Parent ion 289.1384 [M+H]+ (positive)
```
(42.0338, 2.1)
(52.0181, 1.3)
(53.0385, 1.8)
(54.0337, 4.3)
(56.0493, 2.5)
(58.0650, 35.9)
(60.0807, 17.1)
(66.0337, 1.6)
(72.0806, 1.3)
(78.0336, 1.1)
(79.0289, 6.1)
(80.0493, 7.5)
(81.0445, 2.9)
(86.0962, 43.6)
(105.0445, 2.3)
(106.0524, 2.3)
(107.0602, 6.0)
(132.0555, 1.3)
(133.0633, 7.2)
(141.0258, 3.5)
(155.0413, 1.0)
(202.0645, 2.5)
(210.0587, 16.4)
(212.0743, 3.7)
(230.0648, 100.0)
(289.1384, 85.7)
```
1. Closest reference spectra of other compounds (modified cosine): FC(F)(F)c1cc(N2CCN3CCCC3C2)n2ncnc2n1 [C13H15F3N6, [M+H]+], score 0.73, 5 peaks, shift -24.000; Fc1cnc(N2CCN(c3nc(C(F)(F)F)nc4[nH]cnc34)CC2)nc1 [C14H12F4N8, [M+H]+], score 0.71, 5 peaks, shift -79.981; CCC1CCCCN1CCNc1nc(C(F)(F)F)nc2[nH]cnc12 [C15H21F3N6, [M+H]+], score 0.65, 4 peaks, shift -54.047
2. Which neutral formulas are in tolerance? C11H15F3N6 (+0.3 ppm), C13H18F6 (-0.5 ppm), C7H21ClN6O4 (-0.5 ppm), C14H25O2PS (-0.6 ppm); 14 CHNOPSFCl formulas within 5 ppm
3. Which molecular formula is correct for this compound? C11H15F3N6
4. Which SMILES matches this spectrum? CCN(C)CCNc1ccc2nnc(C(F)(F)F)n2n1
5. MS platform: Orbitrap ID-X
6. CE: stepped or merged NCE 20/30/60
